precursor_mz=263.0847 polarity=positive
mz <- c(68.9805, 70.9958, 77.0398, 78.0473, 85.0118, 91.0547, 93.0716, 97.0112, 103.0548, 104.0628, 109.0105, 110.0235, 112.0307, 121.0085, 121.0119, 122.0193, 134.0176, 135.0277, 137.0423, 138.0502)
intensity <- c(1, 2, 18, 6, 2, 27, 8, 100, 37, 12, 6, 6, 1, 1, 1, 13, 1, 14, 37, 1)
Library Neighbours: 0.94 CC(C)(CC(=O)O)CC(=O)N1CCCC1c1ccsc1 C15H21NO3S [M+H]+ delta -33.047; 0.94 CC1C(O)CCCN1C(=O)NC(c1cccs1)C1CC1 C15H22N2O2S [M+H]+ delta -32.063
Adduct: [M+H]+
Neutral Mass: 262.0776
Formula: C13H14N2O2S
Rdbe: 8
Smiles: Cc1ocnc1C(=O)NC1CCCc2sccc21
Instrument: Bruker timsTOF Pro 2
Collision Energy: 60 eV
Ccs: 155.1
